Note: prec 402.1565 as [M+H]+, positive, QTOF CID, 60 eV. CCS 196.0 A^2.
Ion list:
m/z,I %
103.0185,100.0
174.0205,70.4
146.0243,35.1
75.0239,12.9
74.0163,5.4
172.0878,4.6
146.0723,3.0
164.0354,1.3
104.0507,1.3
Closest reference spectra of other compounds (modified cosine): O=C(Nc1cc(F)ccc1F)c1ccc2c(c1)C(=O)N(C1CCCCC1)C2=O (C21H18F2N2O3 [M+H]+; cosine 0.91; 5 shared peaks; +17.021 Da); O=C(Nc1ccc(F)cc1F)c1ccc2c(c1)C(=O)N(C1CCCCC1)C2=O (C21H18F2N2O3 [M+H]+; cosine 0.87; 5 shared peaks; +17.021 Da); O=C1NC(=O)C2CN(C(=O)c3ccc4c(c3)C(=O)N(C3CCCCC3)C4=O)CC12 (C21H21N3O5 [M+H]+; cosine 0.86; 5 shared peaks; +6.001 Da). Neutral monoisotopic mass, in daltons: 401.1488. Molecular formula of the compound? C22H19N5O3. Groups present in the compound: amide; imide; benzene ring; piperidine. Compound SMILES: O=C1NC(=O)c2cc(C(=O)N3CCC(c4nc(-c5ccccc5)n[nH]4)CC3)ccc21. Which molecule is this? 5-[4-(3-phenyl-1H-1,2,4-triazol-5-yl)piperidine-1-carbonyl]-2,3-dihydro-1H-isoindole-1,3-dione.
